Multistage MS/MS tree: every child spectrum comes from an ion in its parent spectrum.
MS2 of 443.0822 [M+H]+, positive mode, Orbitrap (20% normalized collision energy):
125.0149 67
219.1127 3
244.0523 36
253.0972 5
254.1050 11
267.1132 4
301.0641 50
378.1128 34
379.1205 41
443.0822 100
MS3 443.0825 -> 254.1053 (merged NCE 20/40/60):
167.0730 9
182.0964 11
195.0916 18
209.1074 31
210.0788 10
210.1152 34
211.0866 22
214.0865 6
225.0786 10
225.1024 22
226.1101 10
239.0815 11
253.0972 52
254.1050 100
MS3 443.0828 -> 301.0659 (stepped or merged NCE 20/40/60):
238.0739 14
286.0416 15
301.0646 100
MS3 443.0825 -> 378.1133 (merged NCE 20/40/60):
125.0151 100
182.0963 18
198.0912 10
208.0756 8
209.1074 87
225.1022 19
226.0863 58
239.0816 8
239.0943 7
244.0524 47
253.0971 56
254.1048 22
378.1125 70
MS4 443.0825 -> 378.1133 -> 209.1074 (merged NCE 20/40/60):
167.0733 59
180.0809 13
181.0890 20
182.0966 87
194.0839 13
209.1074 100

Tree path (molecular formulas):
C22H20ClN2O4S+ -(C7H6ClO2S)-> C15H14N2O2+
{"formula": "C22H19ClN2O4S", "smiles": "Cc1ccc2c(c1)N(C)C(=O)c1cc(NS(=O)(=O)Cc3ccccc3Cl)ccc1O2"}
